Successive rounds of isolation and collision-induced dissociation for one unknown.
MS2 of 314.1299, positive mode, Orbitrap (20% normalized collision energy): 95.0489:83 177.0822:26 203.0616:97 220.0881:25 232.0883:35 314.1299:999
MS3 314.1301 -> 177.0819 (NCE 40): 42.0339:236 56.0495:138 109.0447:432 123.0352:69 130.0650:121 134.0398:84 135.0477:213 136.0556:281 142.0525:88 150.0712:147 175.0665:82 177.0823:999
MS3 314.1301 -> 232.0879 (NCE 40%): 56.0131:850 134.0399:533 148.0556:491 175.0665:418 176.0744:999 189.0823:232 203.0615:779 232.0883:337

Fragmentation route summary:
C17H17FN3O2+ -(C7H7NO2)-> C10H10FN2+
C17H17FN3O2+ -(C5H6O)-> C12H11FN3O+
What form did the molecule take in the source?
[M+H]+
What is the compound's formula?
C17H16FN3O2
Which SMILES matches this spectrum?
Cn1nc(-c2ccc(F)cc2)cc1C(=O)NCCc1ccoc1
